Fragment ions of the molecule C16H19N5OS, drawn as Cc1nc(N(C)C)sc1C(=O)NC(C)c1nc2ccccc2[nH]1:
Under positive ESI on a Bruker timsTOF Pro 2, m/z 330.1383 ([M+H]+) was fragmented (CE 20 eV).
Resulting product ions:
high, above 30% of base peak: 169.044, 188.082
mid, 5-30%: 143.065, 330.138
low, below 5%: 145.077
